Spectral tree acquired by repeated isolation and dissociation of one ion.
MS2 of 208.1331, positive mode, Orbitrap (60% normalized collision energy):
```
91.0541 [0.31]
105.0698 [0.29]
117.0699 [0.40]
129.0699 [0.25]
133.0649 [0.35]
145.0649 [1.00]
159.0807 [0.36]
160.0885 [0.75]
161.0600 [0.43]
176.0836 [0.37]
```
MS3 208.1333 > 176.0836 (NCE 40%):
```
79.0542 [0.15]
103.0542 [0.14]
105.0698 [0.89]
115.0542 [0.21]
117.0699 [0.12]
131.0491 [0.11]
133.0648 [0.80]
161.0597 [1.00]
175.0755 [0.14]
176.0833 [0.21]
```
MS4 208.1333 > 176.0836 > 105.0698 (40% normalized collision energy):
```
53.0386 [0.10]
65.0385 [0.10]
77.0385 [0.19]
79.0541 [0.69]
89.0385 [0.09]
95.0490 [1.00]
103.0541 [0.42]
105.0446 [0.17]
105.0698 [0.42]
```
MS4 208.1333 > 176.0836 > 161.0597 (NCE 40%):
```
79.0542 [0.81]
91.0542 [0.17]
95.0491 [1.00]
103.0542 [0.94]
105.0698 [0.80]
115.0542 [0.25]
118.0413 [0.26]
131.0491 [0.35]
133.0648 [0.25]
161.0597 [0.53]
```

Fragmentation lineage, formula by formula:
C12H18NO2+ -(CH6N)-> C11H12O2+ -(C3H3O2)-> C8H9+
C12H18NO2+ -(CH6N)-> C11H12O2+ -(CH3)-> C10H9O2+
Question: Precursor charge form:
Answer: [M+H]+
Question: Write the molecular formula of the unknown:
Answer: C12H17NO2
Question: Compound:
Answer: Salsolidine
Question: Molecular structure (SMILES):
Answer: COc1cc2c(cc1OC)C(C)NCC2
Question: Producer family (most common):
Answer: Fabaceae
